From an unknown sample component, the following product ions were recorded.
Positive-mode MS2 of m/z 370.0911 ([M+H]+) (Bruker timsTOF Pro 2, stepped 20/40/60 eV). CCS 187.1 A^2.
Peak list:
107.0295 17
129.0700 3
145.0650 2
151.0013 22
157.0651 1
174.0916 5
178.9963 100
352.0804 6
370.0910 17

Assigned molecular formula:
C20H16FNO3S
SMILES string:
O=C(O)C1CN(C(=O)c2cc3cc(F)ccc3s2)CC1c1ccccc1
